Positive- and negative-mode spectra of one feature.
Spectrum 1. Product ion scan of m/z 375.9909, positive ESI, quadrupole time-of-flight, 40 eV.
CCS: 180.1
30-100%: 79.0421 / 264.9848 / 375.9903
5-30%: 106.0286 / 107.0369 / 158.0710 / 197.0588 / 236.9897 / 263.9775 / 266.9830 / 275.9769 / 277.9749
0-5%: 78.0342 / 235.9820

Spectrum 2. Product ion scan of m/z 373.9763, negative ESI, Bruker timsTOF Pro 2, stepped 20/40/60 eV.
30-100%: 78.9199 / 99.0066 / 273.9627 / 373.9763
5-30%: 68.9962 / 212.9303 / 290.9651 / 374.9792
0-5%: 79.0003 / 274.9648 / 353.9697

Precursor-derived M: 374.9836 from 375.9909 as [M+H]+, 374.9836 from 373.9763 as [M-H]-.
{"formula": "C13H9BrF3N3O2", "fragments": "from the [M-H]- precursor, 273.9627 C11H5BrN3O-, 212.9303 C6H2BrN2O2-, 99.0066 C2H2F3O-, 78.9199 Br-, 68.9962 CF3-", "smiles": "O=C(Nc1cc(Br)cnc1OCC(F)(F)F)c1ccncc1"}
